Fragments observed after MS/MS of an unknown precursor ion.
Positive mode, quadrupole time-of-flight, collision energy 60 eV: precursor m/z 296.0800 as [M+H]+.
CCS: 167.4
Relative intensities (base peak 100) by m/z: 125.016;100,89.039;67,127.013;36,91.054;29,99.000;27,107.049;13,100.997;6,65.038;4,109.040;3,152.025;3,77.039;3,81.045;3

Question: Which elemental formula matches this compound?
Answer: C13H14ClN3O3
Question: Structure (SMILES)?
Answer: CCc1nonc1NC(=O)COc1ccc(Cl)c(C)c1
